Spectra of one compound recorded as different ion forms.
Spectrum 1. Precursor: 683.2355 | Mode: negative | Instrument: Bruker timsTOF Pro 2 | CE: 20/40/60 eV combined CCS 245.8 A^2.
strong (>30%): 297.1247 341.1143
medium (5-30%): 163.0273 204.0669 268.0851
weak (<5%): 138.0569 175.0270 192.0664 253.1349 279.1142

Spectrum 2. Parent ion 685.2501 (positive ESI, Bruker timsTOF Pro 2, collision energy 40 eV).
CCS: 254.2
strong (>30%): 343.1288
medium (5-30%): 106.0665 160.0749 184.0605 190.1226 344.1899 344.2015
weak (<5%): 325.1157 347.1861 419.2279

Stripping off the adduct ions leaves 342.1214 from 683.2355 as [2M-H]-, 342.1214 from 685.2501 as [2M+H]+.
Neutral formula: C18H18N2O5
Major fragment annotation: from the [2M-H]- precursor, 341.1143 C18H17N2O5-, 297.1247 C17H17N2O3-, 279.1142 C17H15N2O2-, 204.0669 C11H10NO3-, 192.0664 C10H10NO3-
Compound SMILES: CCN(C(=O)c1ccc(C(=O)O)o1)C1CCN(c2ccccc2)C1=O
